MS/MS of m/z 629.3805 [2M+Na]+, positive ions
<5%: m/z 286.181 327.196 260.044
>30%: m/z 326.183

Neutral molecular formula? C17H25N3O2. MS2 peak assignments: 326.183 C17H25N3NaO2+. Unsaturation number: 7. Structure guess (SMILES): O=C(CC1(O)CCCCC1)NC1CCN(c2ccccn2)C1. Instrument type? Bruker timsTOF Pro 2. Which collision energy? 40 eV. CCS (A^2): 242.6.
